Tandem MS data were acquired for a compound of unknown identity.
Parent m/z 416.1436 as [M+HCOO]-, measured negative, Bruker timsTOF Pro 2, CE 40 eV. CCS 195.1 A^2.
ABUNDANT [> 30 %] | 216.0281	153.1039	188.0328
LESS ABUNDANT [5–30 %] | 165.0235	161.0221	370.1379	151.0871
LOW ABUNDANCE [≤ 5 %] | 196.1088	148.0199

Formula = C17H20F3N3O3
Smiles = CN1CC2C(CCCN2C(=O)NCc2ccc(OC(F)F)c(F)c2)C1=O
